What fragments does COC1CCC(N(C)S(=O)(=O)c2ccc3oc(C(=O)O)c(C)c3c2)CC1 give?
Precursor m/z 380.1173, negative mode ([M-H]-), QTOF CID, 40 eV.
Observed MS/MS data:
146.037 (I=100) / 194.004 (I=81) / 130.042 (I=63) /
336.127 (I=40) / 166.009 (I=32) / 206.086 (I=11) /
308.133 (I=8) / 165.002 (I=8)
CCS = 210.2
